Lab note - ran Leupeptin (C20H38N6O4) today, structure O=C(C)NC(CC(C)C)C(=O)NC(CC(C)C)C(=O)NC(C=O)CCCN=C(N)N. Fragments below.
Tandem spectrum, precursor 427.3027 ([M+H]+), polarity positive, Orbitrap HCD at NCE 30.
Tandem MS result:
99.0914, 100 | 86.0962, 95 | 409.2918, 31 | 212.1757, 21 | 367.2701, 15 | 141.1133, 14 | 269.1859, 9 | 195.1492, 8
